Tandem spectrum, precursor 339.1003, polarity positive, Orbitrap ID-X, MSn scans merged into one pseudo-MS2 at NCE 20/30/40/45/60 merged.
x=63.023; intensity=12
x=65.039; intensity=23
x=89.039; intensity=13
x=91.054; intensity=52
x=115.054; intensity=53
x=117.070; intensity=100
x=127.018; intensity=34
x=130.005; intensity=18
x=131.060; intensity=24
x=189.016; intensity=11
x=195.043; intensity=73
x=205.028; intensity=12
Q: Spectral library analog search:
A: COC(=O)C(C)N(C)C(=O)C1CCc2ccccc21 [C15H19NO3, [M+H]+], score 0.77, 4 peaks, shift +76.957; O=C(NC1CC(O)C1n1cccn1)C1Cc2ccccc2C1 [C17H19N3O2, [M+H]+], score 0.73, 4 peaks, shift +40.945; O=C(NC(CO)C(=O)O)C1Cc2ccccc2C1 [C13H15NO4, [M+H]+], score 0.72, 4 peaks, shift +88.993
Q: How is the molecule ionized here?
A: [M+H]+
Q: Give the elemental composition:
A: C18H15ClN4O
Q: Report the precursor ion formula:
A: C18H16ClN4O+
Q: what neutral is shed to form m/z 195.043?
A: C10H8O
Q: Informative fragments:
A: 91.054 = benzyl/tropylium
Q: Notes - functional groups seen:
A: amide, benzene ring, pyridine, pyrazole, aryl chloride
Q: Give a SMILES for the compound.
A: O=C(Nc1ccn(-c2ncccc2Cl)n1)C1CCc2ccccc21
